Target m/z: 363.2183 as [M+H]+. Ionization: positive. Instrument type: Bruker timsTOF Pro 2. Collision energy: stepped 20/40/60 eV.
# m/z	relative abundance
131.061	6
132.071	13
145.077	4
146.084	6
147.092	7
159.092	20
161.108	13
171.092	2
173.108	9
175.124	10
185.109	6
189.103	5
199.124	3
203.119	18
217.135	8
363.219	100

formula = C22H26N4O
rdbe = 12
groups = alcohol; benzene ring; imidazole
smiles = CCCc1nc2ccccc2n1CC(O)Cn1cnc2cc(C)c(C)cc21
